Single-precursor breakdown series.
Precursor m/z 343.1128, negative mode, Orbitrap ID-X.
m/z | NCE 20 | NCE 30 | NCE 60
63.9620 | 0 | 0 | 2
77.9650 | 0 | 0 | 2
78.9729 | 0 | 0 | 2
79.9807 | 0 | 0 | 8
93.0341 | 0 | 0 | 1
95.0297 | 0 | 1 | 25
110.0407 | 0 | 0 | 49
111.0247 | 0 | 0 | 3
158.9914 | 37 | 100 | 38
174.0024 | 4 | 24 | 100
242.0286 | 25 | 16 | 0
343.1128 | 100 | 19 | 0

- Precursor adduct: [M-H]-
- Major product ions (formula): 95.0297 C6H4F-
- Which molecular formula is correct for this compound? C15H21FN2O4S
- What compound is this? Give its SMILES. CC1CN(C(=O)CCCNS(=O)(=O)c2ccc(F)cc2)CCO1
